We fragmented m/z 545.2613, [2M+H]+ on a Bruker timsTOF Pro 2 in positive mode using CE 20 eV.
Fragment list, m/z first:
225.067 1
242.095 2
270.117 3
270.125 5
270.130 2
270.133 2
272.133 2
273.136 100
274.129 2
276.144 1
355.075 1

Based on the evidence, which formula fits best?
C14H16N4O2
Groups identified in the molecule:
amide, benzene ring, pyrazole
Candidate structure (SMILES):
CNC(=O)Cc1ccc(NC(=O)c2cnn(C)c2)cc1
